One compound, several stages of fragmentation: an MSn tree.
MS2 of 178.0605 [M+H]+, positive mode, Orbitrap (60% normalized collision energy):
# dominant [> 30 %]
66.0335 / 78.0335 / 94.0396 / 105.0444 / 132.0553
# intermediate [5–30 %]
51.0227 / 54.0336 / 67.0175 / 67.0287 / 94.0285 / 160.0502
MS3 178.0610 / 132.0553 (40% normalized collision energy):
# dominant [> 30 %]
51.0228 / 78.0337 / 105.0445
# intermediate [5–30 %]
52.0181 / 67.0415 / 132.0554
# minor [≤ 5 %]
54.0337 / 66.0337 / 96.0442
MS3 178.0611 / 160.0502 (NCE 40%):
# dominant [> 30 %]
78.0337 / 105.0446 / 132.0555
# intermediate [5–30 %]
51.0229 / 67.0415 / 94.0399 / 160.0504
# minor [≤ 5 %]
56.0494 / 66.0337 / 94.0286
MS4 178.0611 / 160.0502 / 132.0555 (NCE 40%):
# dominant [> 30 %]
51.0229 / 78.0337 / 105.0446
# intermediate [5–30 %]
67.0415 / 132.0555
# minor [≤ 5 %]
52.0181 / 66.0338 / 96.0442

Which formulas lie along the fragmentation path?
C8H8N3O2+, minus CH2O2 gives C7H6N3+
C8H8N3O2+, minus H2O gives C8H6N3O+, minus CO gives C7H6N3+
1. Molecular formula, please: C8H7N3O2
2. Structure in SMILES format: Cc1c(C(=O)O)cnc2ccnn12
3. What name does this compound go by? 7-methylpyrazolo[1,5-a]pyrimidine-6-carboxylic acid
